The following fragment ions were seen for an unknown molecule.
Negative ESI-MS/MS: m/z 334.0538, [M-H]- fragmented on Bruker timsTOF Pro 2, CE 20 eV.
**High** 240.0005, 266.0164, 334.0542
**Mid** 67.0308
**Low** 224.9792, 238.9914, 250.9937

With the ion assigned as [M-H]-, the free molecule has mass 334.0538 + 1.0073 = 335.0611.
Accurate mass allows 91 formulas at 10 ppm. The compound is C14H14ClN5OS (+0.9 ppm, 10 rings plus double bonds).
Main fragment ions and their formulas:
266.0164 C11H9ClN3OS-, loss of C3H4N2
240.0005 C9H7ClN3OS-, loss of C5H6N2
67.0308 C3H3N2-, loss of C11H10ClN3OS
Interpreted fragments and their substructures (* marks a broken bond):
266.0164 *CCSc1nnc(-c2cc(Cl)ccc2OC)[nH]1
240.0005 *Sc1nnc(-c2cc(Cl)ccc2OC)[nH]1
67.0308 *n1cccn1
We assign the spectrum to 3-(5-chloro-2-methoxyphenyl)-5-{[2-(1H-pyrazol-1-yl)ethyl]sulfanyl}-4H-1,2,4-triazole, formula C14H14ClN5OS, SMILES COc1ccc(Cl)cc1-c1nnc(SCCn2cccn2)[nH]1.
